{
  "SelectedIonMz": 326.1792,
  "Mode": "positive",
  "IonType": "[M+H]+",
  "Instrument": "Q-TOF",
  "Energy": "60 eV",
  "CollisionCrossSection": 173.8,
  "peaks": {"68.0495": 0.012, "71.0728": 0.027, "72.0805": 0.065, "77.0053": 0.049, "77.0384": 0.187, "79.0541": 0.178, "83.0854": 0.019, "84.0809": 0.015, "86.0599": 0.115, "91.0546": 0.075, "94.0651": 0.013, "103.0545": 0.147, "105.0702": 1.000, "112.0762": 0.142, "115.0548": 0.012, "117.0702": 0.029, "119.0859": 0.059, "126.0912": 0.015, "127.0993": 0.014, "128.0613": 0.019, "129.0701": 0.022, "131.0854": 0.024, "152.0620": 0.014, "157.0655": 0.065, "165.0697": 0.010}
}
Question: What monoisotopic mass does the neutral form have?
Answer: 325.1712
Question: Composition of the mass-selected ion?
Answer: C17H28NO3S+
Question: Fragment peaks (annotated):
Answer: 157.0655 C11H9O+; 91.0546 C7H7+; 86.0599 C4H8NO+; 79.0541 C6H7+; 77.0384 C6H5+
Question: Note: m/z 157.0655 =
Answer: C11H9O+
Question: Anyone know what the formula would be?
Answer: C17H27NO3S
Question: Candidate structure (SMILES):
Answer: Cc1ccccc1C(C)(C)CNC(=O)C(C)S(=O)(=O)C(C)C
